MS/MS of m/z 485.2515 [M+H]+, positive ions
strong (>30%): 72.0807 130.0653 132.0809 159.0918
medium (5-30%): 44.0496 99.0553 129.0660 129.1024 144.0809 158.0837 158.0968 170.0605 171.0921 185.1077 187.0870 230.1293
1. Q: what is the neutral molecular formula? C24H32N6O5
2. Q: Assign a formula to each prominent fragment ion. 159.0918 C10H11N2+; 132.0809 C9H10N+; 130.0653 C9H8N+; 72.0807 C4H10N+
3. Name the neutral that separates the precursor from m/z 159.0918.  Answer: C14H22N4O5
4. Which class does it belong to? Carboxylic acids and derivatives / Amino acids, peptides, and analogues
5. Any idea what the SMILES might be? CC1NC(=O)CNC(=O)C(C(C)C)NC(=O)C(C)NC(=O)C(Cc2c[nH]c3ccccc23)NC1=O
6. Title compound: 9-(1H-indol-3-ylmethyl)-6,12-dimethyl-3-propan-2-yl-1,4,7,10,13-pentazacyclopentadecane-2,5,8,11,14-pentone
7. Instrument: Orbitrap ID-X
8. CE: NCE 60%
